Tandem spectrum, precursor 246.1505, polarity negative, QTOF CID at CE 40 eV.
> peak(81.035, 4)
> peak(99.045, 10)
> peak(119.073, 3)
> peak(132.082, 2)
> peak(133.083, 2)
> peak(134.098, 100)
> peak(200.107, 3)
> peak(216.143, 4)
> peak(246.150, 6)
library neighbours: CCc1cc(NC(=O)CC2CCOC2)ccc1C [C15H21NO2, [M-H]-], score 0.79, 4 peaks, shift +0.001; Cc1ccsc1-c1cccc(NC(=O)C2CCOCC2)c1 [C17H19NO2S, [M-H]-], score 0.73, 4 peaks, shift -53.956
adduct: [M-H]-
neutral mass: 247.1572
formula: C15H21NO2
fragments: 134.098 C9H12N-, 99.045 C5H7O2-, 81.035 C5H5O-
smiles: CCc1cc(NC(=O)C2(C)CCOC2)ccc1C
name: N-(3-ethyl-4-methylphenyl)-3-methyloxolane-3-carboxamide
